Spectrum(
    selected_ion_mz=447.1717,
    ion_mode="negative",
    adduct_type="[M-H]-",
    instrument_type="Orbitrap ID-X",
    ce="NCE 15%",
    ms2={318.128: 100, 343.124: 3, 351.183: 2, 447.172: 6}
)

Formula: C21H28N4O5S
Fragments: 318.128 C16H20N3O2S-
